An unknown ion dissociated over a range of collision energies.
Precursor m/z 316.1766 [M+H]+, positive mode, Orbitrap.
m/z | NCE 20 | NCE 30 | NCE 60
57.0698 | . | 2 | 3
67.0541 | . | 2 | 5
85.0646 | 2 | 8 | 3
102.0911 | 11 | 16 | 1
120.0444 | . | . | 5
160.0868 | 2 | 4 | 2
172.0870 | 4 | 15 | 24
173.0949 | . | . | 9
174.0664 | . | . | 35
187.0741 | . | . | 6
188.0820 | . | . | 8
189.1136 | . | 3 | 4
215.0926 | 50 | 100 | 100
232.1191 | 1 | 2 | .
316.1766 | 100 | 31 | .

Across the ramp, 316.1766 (C16H22N5O2+) is the base peak at the low end and 215.0926 (C11H11N4O+) at the high end.
Identify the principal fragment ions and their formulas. 215.0926 C11H11N4O+, 174.0664 C9H8N3O+, 172.0870 C10H10N3+, 102.0911 C5H12NO+
Give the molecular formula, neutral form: C16H21N5O2
SMILES: N(Cc1ccc(-c2ccnn2C)nc1)C(=O)NC1CCOCC1
